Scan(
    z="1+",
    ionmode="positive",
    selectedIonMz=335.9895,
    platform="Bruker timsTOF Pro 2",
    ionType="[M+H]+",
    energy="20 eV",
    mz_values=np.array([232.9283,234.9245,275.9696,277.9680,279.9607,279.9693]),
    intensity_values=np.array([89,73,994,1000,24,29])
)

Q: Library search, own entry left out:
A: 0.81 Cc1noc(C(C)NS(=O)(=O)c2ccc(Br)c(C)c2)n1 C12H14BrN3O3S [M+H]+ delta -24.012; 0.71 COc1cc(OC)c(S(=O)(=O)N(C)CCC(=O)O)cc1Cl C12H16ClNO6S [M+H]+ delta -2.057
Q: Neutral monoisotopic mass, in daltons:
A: 334.9827
Q: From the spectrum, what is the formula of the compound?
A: C11H14BrNO4S
Q: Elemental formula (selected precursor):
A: C11H15BrNO4S+
Q: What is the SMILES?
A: Cc1cccc(S(=O)(=O)N(C)CCC(=O)O)c1Br
